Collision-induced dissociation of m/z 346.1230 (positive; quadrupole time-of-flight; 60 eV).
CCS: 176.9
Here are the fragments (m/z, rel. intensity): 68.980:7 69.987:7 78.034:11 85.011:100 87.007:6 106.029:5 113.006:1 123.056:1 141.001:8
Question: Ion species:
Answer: [M+H]+
Question: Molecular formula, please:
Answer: C17H19N3O3S
Question: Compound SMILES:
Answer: c1(C(=O)N2CCC(NC(=O)c3cccnc3)CC2)ccc(SC)o1
